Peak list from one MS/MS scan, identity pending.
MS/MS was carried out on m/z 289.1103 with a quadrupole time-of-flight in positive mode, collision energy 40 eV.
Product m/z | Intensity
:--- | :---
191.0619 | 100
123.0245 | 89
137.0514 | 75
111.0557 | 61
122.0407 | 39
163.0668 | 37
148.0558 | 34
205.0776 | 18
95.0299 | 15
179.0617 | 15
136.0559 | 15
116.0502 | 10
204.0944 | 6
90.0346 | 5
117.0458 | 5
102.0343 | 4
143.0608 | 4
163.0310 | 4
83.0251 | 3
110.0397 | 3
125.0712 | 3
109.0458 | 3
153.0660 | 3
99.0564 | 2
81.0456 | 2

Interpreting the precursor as [M+H]+ gives M = 289.1103 - 1.0073, i.e. 288.1030 Da.
Q: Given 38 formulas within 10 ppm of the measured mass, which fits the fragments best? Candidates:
C11H14F2N4O3 -1.3 ppm, 64%
C14H13FN4O2 +2.7 ppm, 85%
C12H18FN2O3P -3.1 ppm, 75%
C9H14ClFN8 +5.6 ppm, 67%
Highest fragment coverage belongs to C14H13FN4O2, which deviates by +2.7 ppm and has RDBE 10.
Identify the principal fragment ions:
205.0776 C11H10FN2O+, loss of C3H4N2O
191.0619 C10H8FN2O+, loss of C4H6N2O
179.0617 C9H8FN2O+, loss of C5H6N2O
163.0668 C9H8FN2+, loss of C5H6N2O2
137.0514 C7H6FN2+, loss of C7H8N2O2
111.0557 C5H7N2O+, loss of C9H7FN2O
95.0299 C6H4F+, loss of C8H10N4O2
Cleavage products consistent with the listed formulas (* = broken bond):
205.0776 *CCCc1nnc(-c2ccccc2F)o1
191.0619 *CCc1nnc(-c2ccccc2F)o1
179.0617 *Cc1nnc(-c2ccccc2F)o1
111.0557 *CCc1nc(C)no1
The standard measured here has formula C14H13FN4O2 and structure c1cccc(-c2nnc(CCCc3nc(C)no3)o2)c1F.
Be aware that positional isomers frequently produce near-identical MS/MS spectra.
